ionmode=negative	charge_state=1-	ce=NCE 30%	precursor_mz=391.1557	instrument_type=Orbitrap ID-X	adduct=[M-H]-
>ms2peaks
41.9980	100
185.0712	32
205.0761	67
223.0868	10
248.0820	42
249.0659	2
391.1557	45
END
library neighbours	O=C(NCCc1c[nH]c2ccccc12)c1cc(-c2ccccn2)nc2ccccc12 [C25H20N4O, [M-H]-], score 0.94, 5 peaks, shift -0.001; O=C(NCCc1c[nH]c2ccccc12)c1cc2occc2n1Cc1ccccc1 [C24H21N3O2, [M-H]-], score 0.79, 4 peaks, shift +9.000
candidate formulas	C12H27F2N4O6P (-1.7 ppm), C25H20N4O (-1.9 ppm), C14H30F2N2O4S2 (+3.7 ppm), C12H19F3N10O2 (-3.8 ppm); 60 CHNOPSFCl formulas within 5 ppm
formula	C25H20N4O
groups	amide, benzene ring, pyridine, indole
smiles	O=C(NCCc1c[nH]c2ccccc12)c1cc(-c2cccnc2)nc2ccccc12
